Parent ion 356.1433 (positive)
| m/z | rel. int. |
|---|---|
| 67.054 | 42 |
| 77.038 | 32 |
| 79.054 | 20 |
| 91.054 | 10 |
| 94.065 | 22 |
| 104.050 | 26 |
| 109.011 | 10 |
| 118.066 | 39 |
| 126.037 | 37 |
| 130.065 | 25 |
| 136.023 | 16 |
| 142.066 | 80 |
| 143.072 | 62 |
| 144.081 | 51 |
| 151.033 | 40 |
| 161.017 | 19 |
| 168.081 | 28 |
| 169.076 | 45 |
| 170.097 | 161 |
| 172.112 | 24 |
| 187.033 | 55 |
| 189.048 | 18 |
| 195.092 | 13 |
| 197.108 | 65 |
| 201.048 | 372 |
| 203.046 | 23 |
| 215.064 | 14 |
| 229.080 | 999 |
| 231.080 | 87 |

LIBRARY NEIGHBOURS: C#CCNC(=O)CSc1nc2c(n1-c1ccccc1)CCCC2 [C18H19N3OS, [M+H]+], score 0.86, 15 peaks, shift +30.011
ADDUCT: [M+H-NH3]+
NEUTRAL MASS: 372.1620
CANDIDATE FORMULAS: C19H24N4O2S (+1.5 ppm), C13H29ClN4O4S (+7.4 ppm), C16H28N4O2S2 (-7.5 ppm); 83 CHNOPSFCl formulas within 10 ppm
FORMULA: C19H24N4O2S
FRAGMENTS: 229.080 C13H13N2S+; 201.048 C11H9N2S+; 197.108 C13H13N2+
DIAGNOSTIC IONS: 77.038 = phenyl
SMILES: c1(SC(C(=O)NC(N)=O)C(C)C)nc2c(n1-c1ccccc1)CCCC2
INSTRUMENT: Bruker timsTOF Pro 2
COLLISION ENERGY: 60 eV
CCS: 182.9
